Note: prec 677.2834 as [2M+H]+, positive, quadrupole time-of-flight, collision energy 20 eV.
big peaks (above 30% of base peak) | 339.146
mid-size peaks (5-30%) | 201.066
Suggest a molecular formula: C18H18N4O3. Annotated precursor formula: C36H37N8O6+. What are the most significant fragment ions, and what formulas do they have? 339.146 C18H19N4O3+, 201.066 C11H9N2O2+. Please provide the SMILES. CN(Cc1cccc(=O)[nH]1)C(=O)c1ccc2c(c1)[nH]c(=O)n2C1CC1.
